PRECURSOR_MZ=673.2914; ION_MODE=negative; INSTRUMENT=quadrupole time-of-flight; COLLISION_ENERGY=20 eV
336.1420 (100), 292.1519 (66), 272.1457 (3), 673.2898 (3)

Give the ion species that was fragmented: [2M-H]-
What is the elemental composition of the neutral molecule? C18H21F2NO3
Which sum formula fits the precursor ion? C36H41F4N2O6-
What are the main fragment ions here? 336.1420 C18H20F2NO3-; 292.1519 C17H20F2NO-; 272.1457 C17H19FNO-
What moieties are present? carboxylic acid; amide; benzene ring; pyrrolidine
Q: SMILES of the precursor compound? O=C(C1CCC(F)(F)CC1)N1CCC(C(=O)O)(c2ccccc2)C1
